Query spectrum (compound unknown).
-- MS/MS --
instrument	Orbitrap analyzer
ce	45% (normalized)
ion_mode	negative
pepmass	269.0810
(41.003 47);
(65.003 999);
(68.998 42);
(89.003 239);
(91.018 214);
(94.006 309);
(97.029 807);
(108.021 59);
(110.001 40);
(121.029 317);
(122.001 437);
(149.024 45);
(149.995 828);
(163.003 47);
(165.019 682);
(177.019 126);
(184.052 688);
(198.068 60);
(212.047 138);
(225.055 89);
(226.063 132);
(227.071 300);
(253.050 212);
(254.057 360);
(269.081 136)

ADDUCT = [M-H]-
FORMULA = C16H14O4
NAME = Alpinetin
SMILES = COc1cc(O)cc2c1C(=O)CC(c1ccccc1)O2
REPORTED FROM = Boesenbergia rotunda, Alpinia mutica, Mikania micrantha, Etlingera elatior, among others
